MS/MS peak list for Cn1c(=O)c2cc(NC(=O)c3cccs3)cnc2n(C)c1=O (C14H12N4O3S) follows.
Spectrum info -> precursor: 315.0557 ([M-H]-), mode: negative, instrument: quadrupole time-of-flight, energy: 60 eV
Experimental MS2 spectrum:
**minor, ≤ 5 %** 146.035 [C7H4N3O-]
**intermediate, 5–30 %** 88.007 188.034
**dominant, > 30 %** 82.997 [C4H3S-]
CCS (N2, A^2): 172.0
